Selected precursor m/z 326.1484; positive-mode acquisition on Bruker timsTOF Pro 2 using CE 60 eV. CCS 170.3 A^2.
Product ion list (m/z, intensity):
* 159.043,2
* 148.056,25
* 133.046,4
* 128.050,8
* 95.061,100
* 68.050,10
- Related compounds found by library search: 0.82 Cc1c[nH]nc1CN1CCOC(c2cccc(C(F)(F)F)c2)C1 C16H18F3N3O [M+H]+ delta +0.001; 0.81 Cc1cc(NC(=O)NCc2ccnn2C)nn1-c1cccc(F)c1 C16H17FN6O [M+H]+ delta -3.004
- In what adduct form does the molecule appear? [M+H]+
- what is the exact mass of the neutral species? 325.1402
- Proposed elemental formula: C16H18F3N3O
- What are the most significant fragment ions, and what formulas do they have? 95.061 C5H7N2+, 68.050 C4H6N+
- What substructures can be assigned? tertiary amine, benzene ring, morpholine, pyrazole, trifluoromethyl
- Structure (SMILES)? Cc1c[nH]nc1CN1CCOC(c2ccccc2C(F)(F)F)C1
- Compound: 4-[(4-methyl-1H-pyrazol-3-yl)methyl]-2-[2-(trifluoromethyl)phenyl]morpholine
